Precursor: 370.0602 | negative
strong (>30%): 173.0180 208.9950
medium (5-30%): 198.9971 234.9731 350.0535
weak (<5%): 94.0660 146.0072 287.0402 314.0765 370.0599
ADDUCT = [M-H]-
FORMULA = C16H16ClF2N3OS
PRECURSOR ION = C16H15ClF2N3OS-
FRAGMENTS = 350.0535 C16H14ClFN3OS-, 234.9731 C10H4ClN2OS-, 208.9950 C9H6ClN2S-, 198.9971 C10H3N2OS-, 173.0180 C9H5N2S-
NEUTRAL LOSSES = FH (hydrogen fluoride) to 350.0535
SMILES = O=C(Nc1ccc(-c2ccc(Cl)s2)nc1)N1CCCC(F)(F)CC1
INSTRUMENT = Bruker timsTOF Pro 2
COLLISION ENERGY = 40 eV
CCS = 186.7
